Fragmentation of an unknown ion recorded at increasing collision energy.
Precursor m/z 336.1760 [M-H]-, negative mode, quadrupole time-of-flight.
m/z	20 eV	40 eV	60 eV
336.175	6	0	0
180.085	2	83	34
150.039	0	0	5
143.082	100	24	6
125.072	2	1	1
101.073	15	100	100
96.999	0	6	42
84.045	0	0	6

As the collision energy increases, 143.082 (C6H11N2O2-) gives way to 101.073 (C4H9N2O-) as the dominant ion.
Which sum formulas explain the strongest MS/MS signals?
180.085 C10H14NS-; 143.082 C6H11N2O2-; 101.073 C4H9N2O-; 96.999 C4H3NS-
Molecular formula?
C17H27N3O2S
Report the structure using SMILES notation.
CC(=O)NC(C)(C)C(=O)NCCc1nc(C2CCCCC2)cs1
